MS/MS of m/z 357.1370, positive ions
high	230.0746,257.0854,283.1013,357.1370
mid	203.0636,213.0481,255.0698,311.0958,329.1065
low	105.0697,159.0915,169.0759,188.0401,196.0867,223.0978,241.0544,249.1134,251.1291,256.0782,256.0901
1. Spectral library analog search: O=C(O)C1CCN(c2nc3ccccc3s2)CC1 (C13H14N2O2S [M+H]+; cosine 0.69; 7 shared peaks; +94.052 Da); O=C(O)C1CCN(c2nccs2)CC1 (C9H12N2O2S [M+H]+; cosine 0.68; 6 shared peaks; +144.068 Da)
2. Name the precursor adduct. [M+H]+
3. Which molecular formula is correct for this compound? C18H20N4O2S
4. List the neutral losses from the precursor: C2H4 (ethylene) to 329.1065; C2H6O (ethanol) to 311.0958
5. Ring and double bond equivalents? 11
6. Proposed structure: CCOC(=O)C(C)Sc1ncnc2c1cnn2-c1ccc(C)cc1C
7. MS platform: Orbitrap ID-X, MSn scans merged into one pseudo-MS2
8. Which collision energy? NCE 20/40/45/60 merged
